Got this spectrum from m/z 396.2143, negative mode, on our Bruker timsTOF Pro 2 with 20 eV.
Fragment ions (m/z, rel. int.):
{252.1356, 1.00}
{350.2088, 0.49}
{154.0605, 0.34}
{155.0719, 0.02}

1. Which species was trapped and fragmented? [M+HCOO]-
2. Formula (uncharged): C18H29N3O4
3. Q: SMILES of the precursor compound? Cc1nn(C)c(OCC2CCCCO2)c1C(=O)NCCC1(O)CCC1
